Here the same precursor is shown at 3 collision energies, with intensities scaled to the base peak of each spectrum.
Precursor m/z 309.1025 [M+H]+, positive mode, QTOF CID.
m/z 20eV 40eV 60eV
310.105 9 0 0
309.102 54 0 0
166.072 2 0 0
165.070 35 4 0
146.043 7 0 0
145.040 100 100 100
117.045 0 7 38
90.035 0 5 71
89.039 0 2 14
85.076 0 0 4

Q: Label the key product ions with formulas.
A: 145.040 C8H5N2O+, 117.045 C7H5N2+
Q: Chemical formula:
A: C13H16N4O3S
Q: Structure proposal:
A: c1(C(=O)N2CCN(S(C)(=O)=O)CC2)n[nH]c2ccccc12
